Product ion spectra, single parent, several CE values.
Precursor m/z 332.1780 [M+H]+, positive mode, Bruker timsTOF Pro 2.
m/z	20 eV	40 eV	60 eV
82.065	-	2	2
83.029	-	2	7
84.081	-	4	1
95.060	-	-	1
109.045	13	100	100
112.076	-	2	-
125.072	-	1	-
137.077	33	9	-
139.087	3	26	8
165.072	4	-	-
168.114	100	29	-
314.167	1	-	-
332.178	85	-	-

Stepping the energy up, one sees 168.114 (C8H14N3O+) lose its lead to 109.045 (C7H6F+).
Formula: C18H22FN3O2
Name: 3-(3-fluorophenyl)-2-methyl-1-[3-(3-methyl-1,2,4-oxadiazol-5-yl)piperidin-1-yl]propan-1-one
Smiles: c1(C2CCCN(C(=O)C(C)Cc3cccc(F)c3)C2)nc(C)no1
